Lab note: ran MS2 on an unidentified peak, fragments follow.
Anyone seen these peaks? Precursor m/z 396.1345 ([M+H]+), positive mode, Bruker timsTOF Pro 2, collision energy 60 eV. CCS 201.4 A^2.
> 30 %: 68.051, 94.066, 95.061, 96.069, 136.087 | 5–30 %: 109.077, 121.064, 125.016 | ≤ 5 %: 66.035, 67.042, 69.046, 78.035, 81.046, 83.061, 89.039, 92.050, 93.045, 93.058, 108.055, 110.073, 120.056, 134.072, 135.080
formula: C19H18ClN7O
smiles: Cn1nc(C2CC2)nc1Cn1cnc2c(cnn2Cc2ccc(Cl)cc2)c1=O
